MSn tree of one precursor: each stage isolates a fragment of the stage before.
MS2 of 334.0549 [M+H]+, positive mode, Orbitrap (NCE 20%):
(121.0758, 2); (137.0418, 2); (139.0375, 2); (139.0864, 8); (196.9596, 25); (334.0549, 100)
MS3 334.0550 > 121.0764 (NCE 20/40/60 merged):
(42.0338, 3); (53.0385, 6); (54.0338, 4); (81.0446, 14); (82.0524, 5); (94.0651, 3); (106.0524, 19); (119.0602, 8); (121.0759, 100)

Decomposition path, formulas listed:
C15H17BrN3O+ -(C8H8BrNO)-> C7H9N2+
Formula	C15H16BrN3O
Smiles	Cc1c(Br)cccc1C(=O)N1CC(Cn2ccnc2)C1
